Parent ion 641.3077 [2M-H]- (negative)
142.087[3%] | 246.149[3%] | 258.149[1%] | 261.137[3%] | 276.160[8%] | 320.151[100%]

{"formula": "C17H23NO5", "smiles": "COc1cc(C(=O)O)ccc1CCNC(=O)C1CCOC(C)C1", "name": "3-methoxy-4-{2-[(2-methyloxan-4-yl)formamido]ethyl}benzoic acid", "instrument": "Bruker timsTOF Pro 2", "collision_energy": "20/40/60 eV combined", "ccs": "262.8"}
